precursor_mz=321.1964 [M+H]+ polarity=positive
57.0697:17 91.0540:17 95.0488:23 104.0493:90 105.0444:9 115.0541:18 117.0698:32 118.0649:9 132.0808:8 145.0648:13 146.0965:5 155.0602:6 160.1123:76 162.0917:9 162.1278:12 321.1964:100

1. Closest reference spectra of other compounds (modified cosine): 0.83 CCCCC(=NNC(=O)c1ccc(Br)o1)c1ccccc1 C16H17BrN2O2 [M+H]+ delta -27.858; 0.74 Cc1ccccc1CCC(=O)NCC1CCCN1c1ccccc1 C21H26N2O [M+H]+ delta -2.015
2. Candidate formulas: C21H24N2O (+0.8 ppm), C13H25F5N2O (+1.3 ppm), C11H22F2N8O (+2.1 ppm), C20H29ClO (-4.9 ppm); 11 CHNOPSFCl formulas within 5 ppm
3. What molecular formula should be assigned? C21H24N2O
4. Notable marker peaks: 91.0540 = benzyl/tropylium, 57.0697 = butyl cation
5. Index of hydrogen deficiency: 11
6. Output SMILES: CC(C)CC(=NNC(=O)C1CC1c1ccccc1)c1ccccc1
7. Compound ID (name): N'-(3-methyl-1-phenylbutylidene)-2-phenylcyclopropanecarbohydrazide
8. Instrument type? Orbitrap ID-X
9. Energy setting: merged NCE 20/30/60
